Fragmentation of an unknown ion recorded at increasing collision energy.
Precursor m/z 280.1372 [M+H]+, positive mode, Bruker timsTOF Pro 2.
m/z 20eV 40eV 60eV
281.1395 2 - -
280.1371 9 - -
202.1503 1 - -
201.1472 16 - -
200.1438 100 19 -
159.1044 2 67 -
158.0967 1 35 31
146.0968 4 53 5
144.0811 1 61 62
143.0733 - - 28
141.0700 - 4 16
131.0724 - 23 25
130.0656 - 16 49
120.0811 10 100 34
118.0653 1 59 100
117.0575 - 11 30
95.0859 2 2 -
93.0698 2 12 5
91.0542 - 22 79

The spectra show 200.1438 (C14H18N+) as the strongest signal at low energy, with 118.0653 (C8H8N+) taking its place at high energy.
Question: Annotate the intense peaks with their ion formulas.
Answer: 200.1438 C14H18N+; 159.1044 C11H13N+; 158.0967 C11H12N+; 146.0968 C10H12N+; 144.0811 C10H10N+; 143.0733 C10H9N+; 141.0700 C11H9+; 131.0724 C9H9N+
Question: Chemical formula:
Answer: C15H21NO2S
Question: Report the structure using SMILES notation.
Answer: CS(=O)(=O)Cc1ccccc1NCC1CC2CC2C1
Question: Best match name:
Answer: N-({bicyclo[3.1.0]hexan-3-yl}methyl)-2-(methanesulfonylmethyl)aniline
